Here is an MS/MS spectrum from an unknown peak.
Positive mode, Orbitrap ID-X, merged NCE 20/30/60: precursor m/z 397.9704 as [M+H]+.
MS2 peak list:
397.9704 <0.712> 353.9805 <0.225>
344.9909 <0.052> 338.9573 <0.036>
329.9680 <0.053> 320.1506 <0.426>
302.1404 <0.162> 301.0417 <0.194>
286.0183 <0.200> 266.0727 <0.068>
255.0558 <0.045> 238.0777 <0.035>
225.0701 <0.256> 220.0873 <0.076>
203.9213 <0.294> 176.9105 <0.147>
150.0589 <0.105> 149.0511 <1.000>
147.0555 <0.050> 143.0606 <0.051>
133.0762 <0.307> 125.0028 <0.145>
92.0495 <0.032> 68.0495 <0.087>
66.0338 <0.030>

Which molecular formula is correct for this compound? C15H10BrClFN3O2. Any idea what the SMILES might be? N(c1ccc(Br)cc1Cl)c1c(C(=O)O)cc2c(ncn2C)c1F.
